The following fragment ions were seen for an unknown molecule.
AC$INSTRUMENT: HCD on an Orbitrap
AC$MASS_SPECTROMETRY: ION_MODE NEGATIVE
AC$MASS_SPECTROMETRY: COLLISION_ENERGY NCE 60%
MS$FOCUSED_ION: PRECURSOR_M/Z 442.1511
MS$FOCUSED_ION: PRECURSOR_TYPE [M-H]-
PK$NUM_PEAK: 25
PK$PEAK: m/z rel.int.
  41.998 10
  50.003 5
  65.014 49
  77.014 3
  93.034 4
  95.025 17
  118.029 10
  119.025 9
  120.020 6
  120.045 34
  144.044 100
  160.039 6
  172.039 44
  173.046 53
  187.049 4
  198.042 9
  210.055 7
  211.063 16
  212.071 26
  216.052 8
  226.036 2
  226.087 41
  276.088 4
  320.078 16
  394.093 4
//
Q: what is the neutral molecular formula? C24H21N5O4
Q: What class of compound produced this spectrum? Benzenoids > Benzene and substituted derivatives > Diphenylmethanes
Assigned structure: COc1ccc(C(NC(=O)c2cnc(-c3cccnn3)[nH]c2=O)c2ccc(OC)cc2)cc1
